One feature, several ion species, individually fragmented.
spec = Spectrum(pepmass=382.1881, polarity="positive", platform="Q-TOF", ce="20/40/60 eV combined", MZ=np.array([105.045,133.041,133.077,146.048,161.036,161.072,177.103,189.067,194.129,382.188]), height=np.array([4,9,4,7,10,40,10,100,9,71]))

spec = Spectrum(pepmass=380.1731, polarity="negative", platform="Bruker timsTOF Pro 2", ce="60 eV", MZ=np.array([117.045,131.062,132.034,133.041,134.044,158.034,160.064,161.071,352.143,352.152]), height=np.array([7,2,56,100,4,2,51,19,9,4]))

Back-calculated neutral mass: 381.1808 from 382.1881 as [M+H]+; 381.1804 from 380.1731 as [M-H]-.
1. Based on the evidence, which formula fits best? C20H23N5O3
2. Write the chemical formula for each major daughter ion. from the [M+H]+ precursor, 189.067 C10H9N2O2+, 177.103 C10H13N2O+, 161.072 C9H9N2O+, 161.036 C8H5N2O2+, 133.041 C7H5N2O+
3. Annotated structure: CCn1c(=O)[nH]c2ccc(C(=O)NCc3cccc(N4CCOCC4)n3)cc21
